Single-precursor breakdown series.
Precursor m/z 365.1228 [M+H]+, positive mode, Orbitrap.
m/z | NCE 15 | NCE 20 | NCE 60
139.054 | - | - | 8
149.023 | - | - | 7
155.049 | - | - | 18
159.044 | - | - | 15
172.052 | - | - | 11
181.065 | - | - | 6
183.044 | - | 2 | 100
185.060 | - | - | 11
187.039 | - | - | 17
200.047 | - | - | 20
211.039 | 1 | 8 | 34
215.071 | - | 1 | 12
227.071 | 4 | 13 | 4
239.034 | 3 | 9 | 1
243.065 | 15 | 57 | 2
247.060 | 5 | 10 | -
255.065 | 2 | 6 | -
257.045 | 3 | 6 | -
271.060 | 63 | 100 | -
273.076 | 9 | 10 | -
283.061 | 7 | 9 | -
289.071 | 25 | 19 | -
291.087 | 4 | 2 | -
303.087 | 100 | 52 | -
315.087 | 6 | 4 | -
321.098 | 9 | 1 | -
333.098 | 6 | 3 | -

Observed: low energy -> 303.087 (C16H15O6+) base peak; high energy -> 183.044 (C12H7O2+) base peak.
Fragments	303.087 C16H15O6+, 289.071 C15H13O6+, 273.076 C15H13O5+, 271.060 C15H11O5+, 247.060 C13H11O5+, 243.065 C14H11O4+, 227.071 C14H11O3+, 215.071 C13H11O3+
Formula	C18H20O8
Smiles	COC(=O)CC1CC2(C(=O)c3c(O)cccc3C2(O)C(=O)OC)C(C)O1
